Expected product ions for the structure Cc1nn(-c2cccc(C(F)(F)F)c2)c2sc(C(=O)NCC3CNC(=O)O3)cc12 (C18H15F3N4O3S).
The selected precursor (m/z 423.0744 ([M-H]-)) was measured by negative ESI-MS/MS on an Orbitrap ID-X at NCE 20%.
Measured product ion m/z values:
major: 84.009 [C3H2NO2-], 141.030
moderate: 41.998 [CNO-], 96.009 [C4H2NO2-], 98.024 [C4H4NO2-], 281.037 [C13H8F3N2S-], 423.076 [C18H14F3N4O3S-]
minor: 324.043 [C14H9F3N3OS-], 379.086 [C17H14F3N4OS-]
